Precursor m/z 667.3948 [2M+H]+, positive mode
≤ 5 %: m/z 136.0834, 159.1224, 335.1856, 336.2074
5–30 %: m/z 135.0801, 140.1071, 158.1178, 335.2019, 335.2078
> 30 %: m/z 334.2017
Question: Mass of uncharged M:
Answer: 333.1940
Question: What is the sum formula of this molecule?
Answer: C19H27NO4
Question: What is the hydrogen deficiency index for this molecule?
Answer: 7
Question: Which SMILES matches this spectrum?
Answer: COc1ccccc1C(C)CC(=O)N1CCCCC1CCC(=O)O
Question: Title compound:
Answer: 3-{1-[3-(2-methoxyphenyl)butanoyl]piperidin-2-yl}propanoic acid
Question: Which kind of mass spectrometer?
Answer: Bruker timsTOF Pro 2
Question: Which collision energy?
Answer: 40 eV
Question: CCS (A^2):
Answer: 246.4
